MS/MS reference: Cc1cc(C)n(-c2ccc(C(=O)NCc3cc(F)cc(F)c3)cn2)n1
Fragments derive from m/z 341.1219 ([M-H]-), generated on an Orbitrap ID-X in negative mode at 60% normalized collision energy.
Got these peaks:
strong (>30%): 95.061 [C5H7N2-]
medium (5-30%): 113.020 [C6H3F2-] 172.087 [C10H10N3-]
weak (<5%): 41.998 [CNO-] 65.014 168.026
